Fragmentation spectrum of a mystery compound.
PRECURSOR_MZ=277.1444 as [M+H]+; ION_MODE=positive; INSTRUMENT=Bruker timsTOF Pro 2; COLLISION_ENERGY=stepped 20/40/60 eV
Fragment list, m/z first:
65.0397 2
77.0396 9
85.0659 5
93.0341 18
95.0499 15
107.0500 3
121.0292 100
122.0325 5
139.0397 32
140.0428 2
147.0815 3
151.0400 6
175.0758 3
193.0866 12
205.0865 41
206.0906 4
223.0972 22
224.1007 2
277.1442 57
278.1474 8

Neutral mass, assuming [M+H]+: 277.1444 - 1.0073 = 276.1371 Da.
The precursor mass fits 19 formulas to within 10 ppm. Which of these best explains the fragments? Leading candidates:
C16H20O4 +3.5 ppm, 93%
C9H17FN6O3 +9.1 ppm, 59%
C7H19F3N6S +9.9 ppm, 71%
With C16H20O4, the peak at m/z 193.0866 becomes C11H13O3+; with C7H19F3N6S it stays unassigned.
The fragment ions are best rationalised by C16H20O4 (delta +3.5 ppm, RDBE 7).
Going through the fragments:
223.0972 C12H15O4+, loss of C4H6
205.0865 C12H13O3+, loss of C4H8O
193.0866 C11H13O3+, loss of C5H8O
139.0397 C7H7O3+, loss of C9H14O
121.0292 C7H5O2+, loss of C9H16O2
95.0499 C6H7O+, loss of C10H14O3
93.0341 C6H5O+, loss of C10H16O3
Result: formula C16H20O4, SMILES O=C(OCC1CC1)c1ccc(OC2CCOCC2)cc1
